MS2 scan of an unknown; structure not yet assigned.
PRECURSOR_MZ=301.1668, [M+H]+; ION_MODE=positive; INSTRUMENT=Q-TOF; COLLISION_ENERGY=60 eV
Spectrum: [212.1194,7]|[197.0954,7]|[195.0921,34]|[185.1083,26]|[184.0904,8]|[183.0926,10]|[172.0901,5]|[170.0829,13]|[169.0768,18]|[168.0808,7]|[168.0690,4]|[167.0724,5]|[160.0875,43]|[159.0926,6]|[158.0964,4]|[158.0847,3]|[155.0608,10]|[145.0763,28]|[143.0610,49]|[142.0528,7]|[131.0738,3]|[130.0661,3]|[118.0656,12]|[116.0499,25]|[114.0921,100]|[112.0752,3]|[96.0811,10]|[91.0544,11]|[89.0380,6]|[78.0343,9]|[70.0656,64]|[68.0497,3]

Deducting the [M+H]+ adduct from the precursor gives 301.1668 - 1.0073 = 300.1595 Da.
Considering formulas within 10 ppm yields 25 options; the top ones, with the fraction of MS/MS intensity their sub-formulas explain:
C16H20N4O2 +3.0 ppm, 95%
C8H24N6O4S +5.2 ppm, 64%
C9H17FN10O +8.1 ppm, 86%
C11H18F2N8 -9.1 ppm, 67%
best_formula=C16H20N4O2 ppm_error=+3.0 rdbe=9
Major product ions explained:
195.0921 C13H11N2+, loss of C3H10N2O2
185.1083 C12H13N2+, loss of C4H8N2O2
160.0875 C9H10N3+, loss of C7H11NO2
145.0763 C9H9N2+, loss of C7H12N2O2
143.0610 C9H7N2+, loss of C7H14N2O2
114.0921 C6H12NO+, loss of C10H9N3O
70.0656 C4H8N+, loss of C12H13N3O2
Here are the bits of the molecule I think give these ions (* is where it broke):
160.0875 *Nc1ncnc2c(C)cccc12
145.0763 *c1ncnc2c(C)cccc12
143.0610 *c1ncnc2c(C)cccc12
With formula C16H20N4O2, the structure that explains the spectrum is Cc1cccc2c(NC3CCCN(CCO)C3=O)ncnc12.
